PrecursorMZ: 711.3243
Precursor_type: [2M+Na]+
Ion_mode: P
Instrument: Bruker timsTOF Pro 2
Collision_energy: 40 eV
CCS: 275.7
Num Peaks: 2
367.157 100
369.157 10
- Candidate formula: C18H24N4OS
- Major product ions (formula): 367.157 C18H24N4NaOS+
- Sum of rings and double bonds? 9
